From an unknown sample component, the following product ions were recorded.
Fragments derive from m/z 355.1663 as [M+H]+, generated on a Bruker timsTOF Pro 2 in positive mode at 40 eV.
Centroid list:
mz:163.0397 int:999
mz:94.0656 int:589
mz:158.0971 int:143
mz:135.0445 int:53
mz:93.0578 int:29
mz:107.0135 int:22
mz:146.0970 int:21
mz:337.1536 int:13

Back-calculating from [M+H]+, 355.1663 - 1.0073 yields a neutral mass of 354.1590 Da.
Neutral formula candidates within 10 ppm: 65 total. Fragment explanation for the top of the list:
C17H23FN2O5 -0.2 ppm, 99%
C13H22N8O2S +1.1 ppm, 99%
C20H22N2O4 +3.0 ppm, 99%
C15H23ClN6O2 +5.4 ppm, 99%
Equal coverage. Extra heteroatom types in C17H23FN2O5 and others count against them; C20H22N2O4 stands (+3.0 ppm, RDBE 11).
Fragment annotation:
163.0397 C9H7O3+, loss of C11H16N2O
158.0971 C11H12N+, loss of C9H11NO4
135.0445 C8H7O2+, loss of C12H16N2O2
94.0656 C6H8N+, loss of C14H15NO4
The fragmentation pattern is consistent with O=C(c1ccc2c(c1)OCCO2)N1CCC(O)(Cc2ccncc2)CC1, formula C20H22N2O4.
